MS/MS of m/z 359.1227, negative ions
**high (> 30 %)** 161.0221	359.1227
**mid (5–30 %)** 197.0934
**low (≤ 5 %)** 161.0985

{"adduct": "[M-H]-", "formula": "C16H19F3N2O4", "smiles": "O=C(CN1CCCC1C(=O)O)NCCOc1ccc(C(F)(F)F)cc1", "instrument": "Bruker timsTOF Pro 2", "collision_energy": "20 eV", "ccs": "182.8"}
